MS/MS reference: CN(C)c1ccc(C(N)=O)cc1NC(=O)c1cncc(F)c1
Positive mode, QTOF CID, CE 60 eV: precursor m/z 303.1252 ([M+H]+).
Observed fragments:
75.0115/6;
76.0196/27;
96.0253/100 (C5H3FN+);
119.0621/8;
147.0578/6;
164.0825/7;
225.0697/6;
226.0776/7 (C13H9FN3+)
